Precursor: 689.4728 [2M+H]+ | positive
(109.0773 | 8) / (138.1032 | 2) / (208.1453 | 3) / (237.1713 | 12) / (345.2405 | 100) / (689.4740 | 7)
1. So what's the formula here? C18H28N6O
2. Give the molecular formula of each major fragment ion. 345.2405 C18H29N6O+; 237.1713 C12H21N4O+; 208.1453 C11H18N3O+; 109.0773 C6H9N2+
3. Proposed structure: CCN1C(=O)CCC(CNCc2c(C)n[nH]c2C)C1c1cnn(C)c1
4. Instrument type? Bruker timsTOF Pro 2
5. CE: 20 eV
6. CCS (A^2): 267.2
